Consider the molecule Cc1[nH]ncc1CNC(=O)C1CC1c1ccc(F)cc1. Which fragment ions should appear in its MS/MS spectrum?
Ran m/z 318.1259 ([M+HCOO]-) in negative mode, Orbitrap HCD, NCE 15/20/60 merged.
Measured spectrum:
peak_mz = 272.1207, 178.0673, 44.9977, 41.9981
Rel. Int. = 10, 15, 100, 7
ion = C15H15FN3O-, C10H9FNO-, -, CNO-
